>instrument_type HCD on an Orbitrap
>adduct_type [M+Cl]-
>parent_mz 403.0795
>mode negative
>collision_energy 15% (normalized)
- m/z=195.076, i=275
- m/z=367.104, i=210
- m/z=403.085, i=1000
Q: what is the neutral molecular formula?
C17H25BrN2O2
Which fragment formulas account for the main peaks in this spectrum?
367.104 C17H24BrN2O2-
So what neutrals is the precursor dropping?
ClH (hydrogen chloride) to 367.104
Suggested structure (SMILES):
Cc1cc(NC(=O)C(C)N2CCCC(C(C)O)C2)ccc1Br
